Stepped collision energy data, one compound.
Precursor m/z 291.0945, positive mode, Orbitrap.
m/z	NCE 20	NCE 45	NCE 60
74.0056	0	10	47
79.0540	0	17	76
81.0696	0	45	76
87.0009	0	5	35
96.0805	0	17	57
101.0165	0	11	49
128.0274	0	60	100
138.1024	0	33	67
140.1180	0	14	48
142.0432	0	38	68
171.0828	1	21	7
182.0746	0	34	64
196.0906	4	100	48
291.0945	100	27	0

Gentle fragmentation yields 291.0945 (C10H19N4O2S2+) as the main ion, while stronger fragmentation makes 128.0274 (C4H6N3S+) the main ion.
PRECURSOR_TYPE: [M+H]+
Fragment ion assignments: 196.0906 C9H14N3S+; 182.0746 C8H12N3S+; 142.0432 C5H8N3S+; 128.0274 C4H6N3S+; 101.0165 C3H5N2S+; 96.0805 C6H10N+; 87.0009 C2H3N2S+; 81.0696 C6H9+
Deduce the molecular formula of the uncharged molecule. C10H18N4O2S2
Any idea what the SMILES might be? Cc1nsc(N2CCCCC2CNS(C)(=O)=O)n1
